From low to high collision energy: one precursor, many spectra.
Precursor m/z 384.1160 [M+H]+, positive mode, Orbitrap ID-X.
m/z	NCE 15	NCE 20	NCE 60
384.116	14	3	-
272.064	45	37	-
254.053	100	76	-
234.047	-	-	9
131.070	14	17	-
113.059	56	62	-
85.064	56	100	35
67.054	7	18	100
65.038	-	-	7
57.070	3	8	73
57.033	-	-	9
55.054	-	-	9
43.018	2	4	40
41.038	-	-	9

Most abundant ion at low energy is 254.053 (C11H7F3N3O+); at high energy it is 67.054 (C5H7+).
Product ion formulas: 272.064 C11H9F3N3O2+, 254.053 C11H7F3N3O+, 113.059 C6H9O2+, 85.064 C5H9O+, 67.054 C5H7+, 57.070 C4H9+, 43.018 C2H3O+. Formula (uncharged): C17H16F3N3O4. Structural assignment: O=C(O)c1cnn(-c2cccc(NC(=O)C3CCCOC3)c2)c1C(F)(F)F.
